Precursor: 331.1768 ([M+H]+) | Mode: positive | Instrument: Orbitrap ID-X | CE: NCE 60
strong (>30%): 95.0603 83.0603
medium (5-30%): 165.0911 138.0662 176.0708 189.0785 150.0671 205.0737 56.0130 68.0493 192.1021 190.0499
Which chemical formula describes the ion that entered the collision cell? C17H23N4O3+. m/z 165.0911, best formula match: C10H13O2+. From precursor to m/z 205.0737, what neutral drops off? C6H12N3. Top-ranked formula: C17H22N4O3. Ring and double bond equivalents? 9. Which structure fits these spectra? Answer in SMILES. C1CN(C(=O)NCc2cn[nH]c2C)Cc2cc(OC)c(OC)cc21.
